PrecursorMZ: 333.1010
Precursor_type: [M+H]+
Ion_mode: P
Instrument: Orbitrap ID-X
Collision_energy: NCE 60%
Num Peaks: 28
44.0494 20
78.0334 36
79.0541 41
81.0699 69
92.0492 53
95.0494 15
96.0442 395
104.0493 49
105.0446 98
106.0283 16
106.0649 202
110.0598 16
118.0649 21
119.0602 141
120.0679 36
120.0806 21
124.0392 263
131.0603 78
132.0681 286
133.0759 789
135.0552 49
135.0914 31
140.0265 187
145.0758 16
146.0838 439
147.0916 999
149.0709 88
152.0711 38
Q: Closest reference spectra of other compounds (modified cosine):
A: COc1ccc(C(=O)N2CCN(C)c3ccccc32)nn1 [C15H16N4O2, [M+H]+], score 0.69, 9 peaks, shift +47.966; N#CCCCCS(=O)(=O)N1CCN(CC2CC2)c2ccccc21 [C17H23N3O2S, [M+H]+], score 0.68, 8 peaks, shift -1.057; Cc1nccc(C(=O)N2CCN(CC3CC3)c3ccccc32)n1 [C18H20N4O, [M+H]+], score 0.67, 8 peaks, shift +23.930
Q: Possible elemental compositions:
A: C16H9FN8 (+0.9 ppm), C15H16N4O3S (-1.8 ppm), C10H16F4N4O2S (+2.1 ppm); 37 CHNOPSFCl formulas within 5 ppm
Q: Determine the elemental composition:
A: C15H16N4O3S
Q: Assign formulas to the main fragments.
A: 147.0916 C9H11N2+, 146.0838 C9H10N2+, 133.0759 C8H9N2+, 132.0681 C8H8N2+, 106.0649 C7H8N+
Q: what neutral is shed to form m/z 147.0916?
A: C6H6N2O3S
Q: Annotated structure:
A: CN1c2ccccc2N(CCNC(=O)c2ccccn2)S1(=O)=O
